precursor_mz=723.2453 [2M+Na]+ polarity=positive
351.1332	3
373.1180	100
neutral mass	350.1278
formula	C17H19FN2O5
instrument	Bruker timsTOF Pro 2
collision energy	40 eV
ccs	262.3
